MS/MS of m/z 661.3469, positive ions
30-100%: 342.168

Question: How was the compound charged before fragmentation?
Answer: [2M+Na]+
Question: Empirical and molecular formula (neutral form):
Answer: C18H25NO4
Question: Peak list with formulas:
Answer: 342.168 C18H25NNaO4+
Question: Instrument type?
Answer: Bruker timsTOF Pro 2
Question: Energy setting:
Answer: 40 eV
Question: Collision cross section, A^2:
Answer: 252.7
